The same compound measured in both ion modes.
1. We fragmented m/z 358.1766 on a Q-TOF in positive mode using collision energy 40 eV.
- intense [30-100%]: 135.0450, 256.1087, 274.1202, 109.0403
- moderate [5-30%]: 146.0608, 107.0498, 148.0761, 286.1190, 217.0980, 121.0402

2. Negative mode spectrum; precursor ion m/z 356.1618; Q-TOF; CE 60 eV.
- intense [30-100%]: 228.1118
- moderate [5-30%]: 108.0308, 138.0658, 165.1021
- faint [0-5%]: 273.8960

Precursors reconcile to 357.1693 from 358.1766 as [M+H]+; 357.1691 from 356.1618 as [M-H]-.
1. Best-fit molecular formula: C19H23N3O4
2. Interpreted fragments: from the [M-H]- precursor, 165.1021 C9H13N2O-, 138.0658 C6H8N3O-
3. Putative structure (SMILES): CN(Cc1ccc(C(=O)O)cc1)C(=O)c1cnn(C2CCOCC2)c1C
